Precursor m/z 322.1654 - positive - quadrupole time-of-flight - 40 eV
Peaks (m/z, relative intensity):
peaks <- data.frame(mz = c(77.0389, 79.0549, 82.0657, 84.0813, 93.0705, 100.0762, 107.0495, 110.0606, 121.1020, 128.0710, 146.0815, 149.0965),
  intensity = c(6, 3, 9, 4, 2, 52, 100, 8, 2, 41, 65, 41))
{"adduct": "[M+H]+", "formula": "C17H23NO5", "smiles": "CC(C)Oc1cccc(CC(=O)N2CCCC(O)(C(=O)O)C2)c1", "name": "3-hydroxy-1-{2-[3-(propan-2-yloxy)phenyl]acetyl}piperidine-3-carboxylic acid"}
